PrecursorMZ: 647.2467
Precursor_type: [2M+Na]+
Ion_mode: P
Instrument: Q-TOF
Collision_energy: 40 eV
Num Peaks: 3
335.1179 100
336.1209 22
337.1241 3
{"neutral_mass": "312.1285", "formula": "C15H18F2N2O3"}
